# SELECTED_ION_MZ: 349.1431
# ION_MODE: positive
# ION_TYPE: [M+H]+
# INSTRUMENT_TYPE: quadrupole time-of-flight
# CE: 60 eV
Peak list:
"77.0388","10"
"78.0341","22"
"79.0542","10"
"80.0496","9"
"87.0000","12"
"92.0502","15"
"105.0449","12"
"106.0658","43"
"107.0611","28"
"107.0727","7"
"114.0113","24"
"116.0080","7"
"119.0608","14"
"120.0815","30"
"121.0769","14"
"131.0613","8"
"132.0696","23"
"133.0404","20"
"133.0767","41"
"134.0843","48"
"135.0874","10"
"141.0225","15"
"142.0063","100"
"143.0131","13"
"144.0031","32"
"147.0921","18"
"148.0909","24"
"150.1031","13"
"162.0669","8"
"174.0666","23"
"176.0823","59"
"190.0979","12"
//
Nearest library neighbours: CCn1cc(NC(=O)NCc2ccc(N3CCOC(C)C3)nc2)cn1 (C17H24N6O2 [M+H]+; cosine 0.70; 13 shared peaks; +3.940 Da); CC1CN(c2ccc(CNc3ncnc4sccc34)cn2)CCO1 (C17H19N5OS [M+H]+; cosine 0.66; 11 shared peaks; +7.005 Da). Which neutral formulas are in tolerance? C17H21ClN4O2 (+1.5 ppm), C12H18F6N4O (-7.6 ppm), C9H22ClFN6O5 (+9.8 ppm); 82 CHNOPSFCl formulas within 10 ppm. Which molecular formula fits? C17H21ClN4O2. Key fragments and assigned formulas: 176.0823 C9H10N3O+, 174.0666 C9H8N3O+, 142.0063 C6H5ClNO+, 134.0843 C8H10N2+, 133.0767 C8H9N2+, 114.0113 C5H5ClN+, 107.0611 C6H7N2+, 78.0341 C5H4N+. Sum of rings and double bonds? 9. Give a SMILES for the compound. CC1CN(c2ccc(CNC(=O)c3cc(Cl)cn3C)cn2)CCO1.
